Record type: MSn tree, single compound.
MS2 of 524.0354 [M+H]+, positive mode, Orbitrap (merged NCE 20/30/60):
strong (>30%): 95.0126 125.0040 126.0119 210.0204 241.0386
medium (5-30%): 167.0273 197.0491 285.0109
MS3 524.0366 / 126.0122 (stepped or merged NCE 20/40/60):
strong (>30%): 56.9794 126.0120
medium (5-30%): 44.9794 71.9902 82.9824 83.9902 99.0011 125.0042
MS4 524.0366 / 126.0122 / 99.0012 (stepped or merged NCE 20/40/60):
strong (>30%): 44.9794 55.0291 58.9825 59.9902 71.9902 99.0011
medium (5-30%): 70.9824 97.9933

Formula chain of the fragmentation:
C19H18N5O7S3+, minus C15H14N2O7S2 gives C4H4N3S+, minus CHN gives C3H3N2S+
What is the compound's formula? C19H17N5O7S3
Chemical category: Beta lactams
In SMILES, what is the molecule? CON=C(C(=O)NC1C(=O)N2C(C(=O)O)=C(CSC(=O)c3ccco3)CSC12)c1csc(N)n1
So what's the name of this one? Ceftiofur
